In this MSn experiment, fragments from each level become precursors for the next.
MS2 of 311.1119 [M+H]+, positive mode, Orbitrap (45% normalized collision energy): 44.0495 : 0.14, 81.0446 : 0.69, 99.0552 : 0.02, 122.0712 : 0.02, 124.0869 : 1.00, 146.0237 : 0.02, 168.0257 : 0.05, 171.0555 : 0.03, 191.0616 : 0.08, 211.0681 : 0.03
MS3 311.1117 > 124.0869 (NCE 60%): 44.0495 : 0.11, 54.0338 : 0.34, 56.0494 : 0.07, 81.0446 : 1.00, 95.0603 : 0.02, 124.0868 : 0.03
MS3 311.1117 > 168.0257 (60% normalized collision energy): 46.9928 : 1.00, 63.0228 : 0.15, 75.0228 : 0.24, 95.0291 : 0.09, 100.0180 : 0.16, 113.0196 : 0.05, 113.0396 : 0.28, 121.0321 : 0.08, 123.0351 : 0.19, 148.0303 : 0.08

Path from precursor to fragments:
C14H14F3N4O+ -(C8H4F3NO)-> C6H10N3+
C14H14F3N4O+ -(C6H10FN3)-> C8H4F2NO+
Proposed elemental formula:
C14H13F3N4O
Give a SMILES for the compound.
O=C(Nc1ccccc1C(F)(F)F)N1CCn2cncc2C1
Proposed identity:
N-[2-(trifluoromethyl)phenyl]-5H,6H,7H,8H-imidazo[1,5-a]pyrazine-7-carboxamide
